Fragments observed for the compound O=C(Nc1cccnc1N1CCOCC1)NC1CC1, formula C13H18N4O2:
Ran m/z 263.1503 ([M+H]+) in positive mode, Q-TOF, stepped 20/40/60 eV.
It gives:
#Peak m/z|I(rel) (%)
78.034|4
91.029|7
92.049|3
93.045|19
95.061|3
107.060|4
108.056|3
119.024|4
119.061|6
120.056|30
122.072|3
134.072|23
135.057|2
136.051|9
136.088|30
162.067|34
178.098|4
180.114|100
206.093|82
263.151|42
